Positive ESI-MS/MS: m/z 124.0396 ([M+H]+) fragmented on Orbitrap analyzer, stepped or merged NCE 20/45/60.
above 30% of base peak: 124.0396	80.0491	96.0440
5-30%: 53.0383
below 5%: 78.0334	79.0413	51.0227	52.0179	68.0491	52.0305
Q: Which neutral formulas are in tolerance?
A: C6H5NO2 (+2.4 ppm)
Q: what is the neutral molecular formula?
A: C6H5NO2
Q: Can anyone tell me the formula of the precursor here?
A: C6H6NO2+
Q: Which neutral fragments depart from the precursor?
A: CO (carbon monoxide) to 96.0440, CO2 (carbon dioxide) to 80.0491, CH2O2 (formic acid (or H2O + CO)) to 78.0334
Q: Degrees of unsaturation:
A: 5
Q: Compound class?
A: Pyridines and derivatives / Pyridinecarboxylic acids and derivatives
Q: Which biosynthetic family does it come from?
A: Alkaloids / Nicotinic acid alkaloids
Q: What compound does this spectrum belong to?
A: nicotinic acid
Q: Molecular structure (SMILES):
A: O=C(O)c1cccnc1
Q: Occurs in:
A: Homo sapiens, Angelica sinensis, Pisum sativum and 11 more
